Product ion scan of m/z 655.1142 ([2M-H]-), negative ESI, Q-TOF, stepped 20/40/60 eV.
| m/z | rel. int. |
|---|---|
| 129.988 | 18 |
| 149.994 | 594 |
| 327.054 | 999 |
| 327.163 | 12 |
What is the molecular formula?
C13H11F3N4OS
Which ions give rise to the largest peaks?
327.054 C13H10F3N4OS-; 149.994 C3H2F2N3S-
Resolved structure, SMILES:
O=C(Nc1nnc(C(F)F)s1)NC1CC1c1ccc(F)cc1
What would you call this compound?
1-[5-(difluoromethyl)-1,3,4-thiadiazol-2-yl]-3-[(1R,2S)-2-(4-fluorophenyl)cyclopropyl]urea
